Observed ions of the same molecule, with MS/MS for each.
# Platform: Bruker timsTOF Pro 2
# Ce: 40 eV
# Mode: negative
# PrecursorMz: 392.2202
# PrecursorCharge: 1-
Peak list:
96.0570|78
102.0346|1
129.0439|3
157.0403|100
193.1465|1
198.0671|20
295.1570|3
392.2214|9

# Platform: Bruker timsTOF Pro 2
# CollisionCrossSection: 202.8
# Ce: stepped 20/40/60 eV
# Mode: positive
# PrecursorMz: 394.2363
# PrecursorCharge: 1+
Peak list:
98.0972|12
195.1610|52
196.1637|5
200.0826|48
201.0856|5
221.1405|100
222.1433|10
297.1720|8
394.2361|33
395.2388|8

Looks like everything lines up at 393.2275 from 392.2202 as [M-H]-, 393.2290 from 394.2363 as [M+H]+ neutral.
Which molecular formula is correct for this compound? C21H27N7O. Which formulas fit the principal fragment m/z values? from the [M+H]+ precursor, 297.1720 C17H21N4O+, 221.1405 C11H17N4O+, 200.0826 C11H10N3O+, 195.1610 C10H19N4+, 98.0972 C6H12N+. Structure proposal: Cc1nc(C)n(CC2CCCN(C(=O)Nc3cn(-c4ccccc4)nc3C)C2)n1.
